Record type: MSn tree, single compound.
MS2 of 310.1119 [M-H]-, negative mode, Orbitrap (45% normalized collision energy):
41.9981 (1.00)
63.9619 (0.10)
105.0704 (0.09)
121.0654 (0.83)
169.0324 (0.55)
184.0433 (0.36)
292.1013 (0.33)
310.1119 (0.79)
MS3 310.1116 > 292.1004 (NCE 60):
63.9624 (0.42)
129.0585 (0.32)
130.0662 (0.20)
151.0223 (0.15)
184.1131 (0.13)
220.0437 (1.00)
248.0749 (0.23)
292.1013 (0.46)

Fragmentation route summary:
C15H20NO4S- -(H2O)-> C15H18NO3S-
1. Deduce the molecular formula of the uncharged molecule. C15H21NO4S
2. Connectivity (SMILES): CC1CC(C(=O)NS(=O)(=O)c2ccc(C)cc2C)CCO1
